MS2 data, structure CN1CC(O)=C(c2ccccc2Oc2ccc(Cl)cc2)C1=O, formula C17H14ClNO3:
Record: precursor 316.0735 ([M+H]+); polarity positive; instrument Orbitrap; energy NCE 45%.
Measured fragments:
43.0177;16 44.0494;29 103.0540;35 112.0391;10 131.0490;11 132.0567;100 145.0282;9 181.0648;15 182.0726;5 205.0650;18 206.0728;43 215.0260;16 216.0337;6 217.0417;27 241.0417;16 316.0740;7
